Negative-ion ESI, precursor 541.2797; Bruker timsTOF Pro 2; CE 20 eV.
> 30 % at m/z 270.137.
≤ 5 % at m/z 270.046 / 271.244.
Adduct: [2M-H]-
Formula: C14H17N5O
Fragments: 270.137 C14H16N5O-
Rdbe: 9
